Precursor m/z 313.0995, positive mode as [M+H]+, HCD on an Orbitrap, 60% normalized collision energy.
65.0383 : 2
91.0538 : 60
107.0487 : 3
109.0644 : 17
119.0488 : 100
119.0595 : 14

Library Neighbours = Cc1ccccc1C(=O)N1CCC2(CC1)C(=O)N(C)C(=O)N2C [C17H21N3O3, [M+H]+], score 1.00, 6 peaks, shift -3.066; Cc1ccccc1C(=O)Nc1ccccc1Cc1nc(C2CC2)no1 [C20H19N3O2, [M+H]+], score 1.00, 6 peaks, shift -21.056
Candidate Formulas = C10H19ClFN4O2P (+1.3 ppm), C16H18ClFO3 (-2.0 ppm), C9H15ClF2N6O2 (+2.9 ppm), C17H16N2O2S (-3.3 ppm), C11H21ClN2O4S (+3.7 ppm); 30 CHNOPSFCl formulas within 5 ppm
Formula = C17H16N2O2S
Smiles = CCOc1ccc2nc(NC(=O)c3ccccc3C)sc2c1
